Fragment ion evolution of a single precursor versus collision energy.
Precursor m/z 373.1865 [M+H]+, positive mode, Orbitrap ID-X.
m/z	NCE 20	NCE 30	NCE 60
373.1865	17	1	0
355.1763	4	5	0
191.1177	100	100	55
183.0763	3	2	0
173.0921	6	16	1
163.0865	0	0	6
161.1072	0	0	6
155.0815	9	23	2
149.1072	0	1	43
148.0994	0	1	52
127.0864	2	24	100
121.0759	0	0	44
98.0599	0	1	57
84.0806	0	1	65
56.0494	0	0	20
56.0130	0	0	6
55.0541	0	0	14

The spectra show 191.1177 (C11H15N2O+) as the strongest signal at low energy, with 127.0864 (C6H11N2O+) taking its place at high energy.
formula	C19H24N4O4
smiles	CCC1(C)NC(=O)N(CC(=O)Nc2ccc3c(c2)CCCN3C(C)=O)C1=O
